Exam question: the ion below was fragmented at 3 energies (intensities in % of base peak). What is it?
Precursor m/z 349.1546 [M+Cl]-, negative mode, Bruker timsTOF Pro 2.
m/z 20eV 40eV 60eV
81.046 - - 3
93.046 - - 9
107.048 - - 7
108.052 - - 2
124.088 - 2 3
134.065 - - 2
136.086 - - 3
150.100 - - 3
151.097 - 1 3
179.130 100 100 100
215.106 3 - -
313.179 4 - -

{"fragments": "179.130 C9H15N4-", "formula": "C16H22N6O", "name": "4-ethyl-3-(1H-imidazol-2-yl)-N-(4-methylpyridin-3-yl)piperazine-1-carboxamide", "smiles": "CCN1CCN(C(=O)Nc2cnccc2C)CC1c1ncc[nH]1"}
